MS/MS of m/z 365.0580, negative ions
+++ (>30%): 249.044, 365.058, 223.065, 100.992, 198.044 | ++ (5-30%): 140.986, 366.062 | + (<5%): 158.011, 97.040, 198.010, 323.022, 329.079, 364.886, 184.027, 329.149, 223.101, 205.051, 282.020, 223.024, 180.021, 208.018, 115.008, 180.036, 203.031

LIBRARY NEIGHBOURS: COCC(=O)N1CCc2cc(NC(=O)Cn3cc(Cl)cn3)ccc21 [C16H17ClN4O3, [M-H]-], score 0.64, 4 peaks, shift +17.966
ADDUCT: [M-H]-
NEUTRAL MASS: 366.0650
FORMULA: C16H16Cl2N4O2
RDBE: 10
GROUPS: amide, lactam, benzene ring, piperazine, pyrazole, aryl chloride
SMILES: O=C(Cn1cc(Cl)cn1)N1CCN(Cc2ccc(Cl)cc2)C(=O)C1
INSTRUMENT: Bruker timsTOF Pro 2
COLLISION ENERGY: 20 eV
CCS: 185.4
